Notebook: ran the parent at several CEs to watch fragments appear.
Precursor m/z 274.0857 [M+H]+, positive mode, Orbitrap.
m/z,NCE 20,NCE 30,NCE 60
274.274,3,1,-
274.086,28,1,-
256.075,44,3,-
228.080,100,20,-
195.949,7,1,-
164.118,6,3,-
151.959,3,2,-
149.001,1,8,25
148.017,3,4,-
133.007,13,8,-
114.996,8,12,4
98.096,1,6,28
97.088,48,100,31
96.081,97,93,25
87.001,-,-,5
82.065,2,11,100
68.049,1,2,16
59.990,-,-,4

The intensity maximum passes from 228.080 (C9H14N3O2S+) at low energy to 82.065 (C5H8N+) at high energy.
Fragments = 256.075 C10H14N3O3S+, 228.080 C9H14N3O2S+, 133.007 C3H5N2O2S+, 114.996 C3H3N2OS+, 98.096 C6H12N+, 97.088 C6H11N+, 96.081 C6H10N+, 82.065 C5H8N+
Formula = C10H15N3O4S
Name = 3-ethyl-1-(1H-imidazole-4-sulfonyl)pyrrolidine-3-carboxylic acid
Smiles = CCC1(C(=O)O)CCN(S(=O)(=O)c2cnc[nH]2)C1
